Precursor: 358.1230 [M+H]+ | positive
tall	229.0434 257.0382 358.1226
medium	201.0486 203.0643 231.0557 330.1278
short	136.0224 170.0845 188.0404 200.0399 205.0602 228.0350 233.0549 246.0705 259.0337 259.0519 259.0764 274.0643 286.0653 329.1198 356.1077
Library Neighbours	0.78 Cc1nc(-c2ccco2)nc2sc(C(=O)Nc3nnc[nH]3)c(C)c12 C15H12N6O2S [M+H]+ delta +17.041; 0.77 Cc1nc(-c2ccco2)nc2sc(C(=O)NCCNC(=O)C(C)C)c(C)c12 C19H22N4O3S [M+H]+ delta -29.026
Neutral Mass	357.1147
Candidate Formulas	C18H19N3O3S (+2.8 ppm), C17H21ClFNO4 (+3.9 ppm), C18H19F4NS (-4.8 ppm); 86 CHNOPSFCl formulas within 10 ppm
Formula	C18H19N3O3S
Groups	amide, furan, thiophene, pyrimidine
Name	2-(furan-2-yl)-4,5-dimethyl-N-[(oxolan-3-yl)methyl]thieno[2,3-d]pyrimidine-6-carboxamide
Smiles	Cc1nc(-c2ccco2)nc2sc(C(=O)NCC3CCOC3)c(C)c12
Instrument	Bruker timsTOF Pro 2
Collision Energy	40 eV
Ccs	187.2
